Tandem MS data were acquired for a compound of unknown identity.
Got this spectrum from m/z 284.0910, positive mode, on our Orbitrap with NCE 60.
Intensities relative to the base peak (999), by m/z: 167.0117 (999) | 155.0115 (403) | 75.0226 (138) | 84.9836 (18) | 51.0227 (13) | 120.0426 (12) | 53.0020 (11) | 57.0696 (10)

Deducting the [M+H]+ adduct from the precursor gives 284.0910 - 1.0073 = 283.0837 Da.
Q: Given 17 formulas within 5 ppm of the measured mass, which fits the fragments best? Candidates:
C11H14ClN5O2 +0.4 ppm, 100%
C10H14N5O3P +1.1 ppm, 100%
C10H22NO2PS2 +2.7 ppm, 91%
C9H10FN7O3 +2.9 ppm, 99%
Tied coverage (C11H14ClN5O2 / C10H14N5O3P). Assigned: C11H14ClN5O2 | +0.4 ppm | RDBE 7
Explained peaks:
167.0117 C6H4ClN4+, loss of C5H11NO2
155.0115 C5H4ClN4+, loss of C6H11NO2
Fragment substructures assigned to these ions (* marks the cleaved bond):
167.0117 *Cc1nnc2ccc(Cl)nn12
155.0115 *c1nnc2ccc(Cl)nn12
This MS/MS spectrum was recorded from CC(C)(C)OC(=O)NCc1nnc2ccc(Cl)nn12, which has the formula C11H14ClN5O2.
